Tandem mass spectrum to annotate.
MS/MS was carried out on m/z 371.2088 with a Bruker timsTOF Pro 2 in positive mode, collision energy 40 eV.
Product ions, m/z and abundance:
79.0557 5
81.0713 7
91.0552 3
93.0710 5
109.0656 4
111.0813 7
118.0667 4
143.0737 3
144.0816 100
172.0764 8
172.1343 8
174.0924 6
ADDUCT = [M+H]+
FORMULA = C20H26N4O3
SMILES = Cc1c(CC(=O)N2CCOCC3(CCOCC3)C2)nnn1-c1ccccc1
